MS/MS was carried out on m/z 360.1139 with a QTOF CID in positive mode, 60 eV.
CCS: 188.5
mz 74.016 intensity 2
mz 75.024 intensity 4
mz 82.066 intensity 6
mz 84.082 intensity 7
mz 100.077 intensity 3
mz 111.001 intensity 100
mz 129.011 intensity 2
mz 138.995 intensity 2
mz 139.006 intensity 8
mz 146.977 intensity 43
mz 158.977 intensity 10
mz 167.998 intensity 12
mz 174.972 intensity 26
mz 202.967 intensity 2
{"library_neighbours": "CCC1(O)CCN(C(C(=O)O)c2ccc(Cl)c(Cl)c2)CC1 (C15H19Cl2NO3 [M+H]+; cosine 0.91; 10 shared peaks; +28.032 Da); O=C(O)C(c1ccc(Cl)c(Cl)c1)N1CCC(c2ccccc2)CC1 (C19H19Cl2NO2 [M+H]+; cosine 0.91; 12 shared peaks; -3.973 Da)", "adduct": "[M+H]+", "formula": "C17H23Cl2NO3", "smiles": "c1c(C(C(=O)O)N2CCC(OCC(C)C)CC2)ccc(Cl)c1Cl"}
